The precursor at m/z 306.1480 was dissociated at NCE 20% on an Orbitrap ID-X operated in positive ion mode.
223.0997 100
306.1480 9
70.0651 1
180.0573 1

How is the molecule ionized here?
[M+H]+
Formula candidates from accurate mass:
C15H20ClN5 (0.0 ppm), C12H23N3O4S (-0.7 ppm), C20H19NO2 (-2.8 ppm), C12H21ClFN5O (-3.7 ppm); 13 CHNOPSFCl formulas within 5 ppm
Candidate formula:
C15H20ClN5
Structure, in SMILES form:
Cc1ccc(Cl)cc1N1CCN(Cc2nncn2C)CC1
